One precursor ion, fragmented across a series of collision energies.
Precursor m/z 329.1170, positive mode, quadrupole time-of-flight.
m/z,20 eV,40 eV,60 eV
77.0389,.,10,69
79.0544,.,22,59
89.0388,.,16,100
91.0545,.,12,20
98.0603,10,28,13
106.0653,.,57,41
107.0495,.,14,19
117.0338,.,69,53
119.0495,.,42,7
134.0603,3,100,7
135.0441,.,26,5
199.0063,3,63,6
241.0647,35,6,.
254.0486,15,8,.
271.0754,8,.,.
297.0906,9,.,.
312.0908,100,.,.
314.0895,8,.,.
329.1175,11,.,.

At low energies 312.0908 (C14H18NO5S+) dominates the spectrum; 89.0388 (C7H5+) does so at high energies.
ADDUCT: [M+H]+
FORMULA: C14H20N2O5S
SMILES: COCC1CN(S(=O)(=O)c2ccc(C)c(C(N)=O)c2)CCO1
